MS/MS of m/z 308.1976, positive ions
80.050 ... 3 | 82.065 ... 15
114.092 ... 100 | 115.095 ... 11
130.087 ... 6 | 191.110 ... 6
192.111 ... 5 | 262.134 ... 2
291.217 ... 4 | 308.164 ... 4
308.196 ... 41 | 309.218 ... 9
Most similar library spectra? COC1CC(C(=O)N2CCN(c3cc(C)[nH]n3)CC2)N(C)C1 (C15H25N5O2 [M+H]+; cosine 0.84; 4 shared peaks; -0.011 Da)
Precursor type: [M+H]+
Candidate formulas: C9H25N9OS (+0.2 ppm), C16H25N3O3 (+2.4 ppm), C10H26N7O2P (+5.7 ppm); 14 CHNOPSFCl formulas within 10 ppm
Molecular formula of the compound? C16H25N3O3
Fragment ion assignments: 130.087 C6H12NO2+; 114.092 C6H12NO+; 82.065 C5H8N+; 80.050 C5H6N+
What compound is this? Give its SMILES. Cc1occc1C(=O)N1CCOC(CN2CCN(C)CC2)C1
Which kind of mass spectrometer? Bruker timsTOF Pro 2
Energy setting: 20 eV
CCS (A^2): 259.9
